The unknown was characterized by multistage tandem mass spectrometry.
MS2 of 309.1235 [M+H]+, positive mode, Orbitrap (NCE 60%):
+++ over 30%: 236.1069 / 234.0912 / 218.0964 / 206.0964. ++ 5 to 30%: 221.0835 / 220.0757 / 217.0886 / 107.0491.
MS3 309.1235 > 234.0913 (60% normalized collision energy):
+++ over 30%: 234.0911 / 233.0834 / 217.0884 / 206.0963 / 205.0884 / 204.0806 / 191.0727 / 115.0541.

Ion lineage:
C18H17N2O3+ -(C2H5NO2)-> C16H12NO+
formula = C18H16N2O3
class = Alkaloids and derivatives > Harmala alkaloids
smiles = O=C(O)C1Cc2c([nH]c3ccccc23)C(c2ccc(O)cc2)N1
